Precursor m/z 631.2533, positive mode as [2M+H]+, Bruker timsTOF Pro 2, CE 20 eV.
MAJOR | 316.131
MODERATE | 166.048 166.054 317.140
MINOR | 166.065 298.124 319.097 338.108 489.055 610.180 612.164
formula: C16H17N3O4
fragments: 316.131 C16H18N3O4+, 166.048 C8H8NO3+
smiles: CNC(=O)c1cccc(NC(=O)CCNC(=O)c2ccco2)c1
name: 3-{3-[(furan-2-yl)formamido]propanamido}-N-methylbenzamide
